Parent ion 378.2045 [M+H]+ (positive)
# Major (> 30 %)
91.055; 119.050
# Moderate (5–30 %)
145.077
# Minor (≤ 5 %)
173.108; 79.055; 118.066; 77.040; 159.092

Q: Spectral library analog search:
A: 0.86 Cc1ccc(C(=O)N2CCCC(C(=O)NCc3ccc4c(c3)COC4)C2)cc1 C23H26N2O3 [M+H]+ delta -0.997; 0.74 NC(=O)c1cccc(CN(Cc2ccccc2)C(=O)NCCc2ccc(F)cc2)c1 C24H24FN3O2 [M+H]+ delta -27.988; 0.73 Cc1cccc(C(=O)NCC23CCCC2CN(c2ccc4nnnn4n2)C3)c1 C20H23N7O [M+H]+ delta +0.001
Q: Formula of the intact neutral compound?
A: C20H23N7O
Q: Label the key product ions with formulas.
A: 145.077 C9H9N2+; 119.050 C8H7O+; 118.066 C8H8N+; 91.055 C7H7+; 79.055 C6H7+
Q: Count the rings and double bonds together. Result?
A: 13
Q: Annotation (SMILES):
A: Cc1ccccc1C(=O)NCC12CCCC1CN(c1ccc3nnnn3n1)C2
Q: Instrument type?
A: Bruker timsTOF Pro 2
Q: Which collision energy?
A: 60 eV
Q: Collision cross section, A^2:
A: 189.1
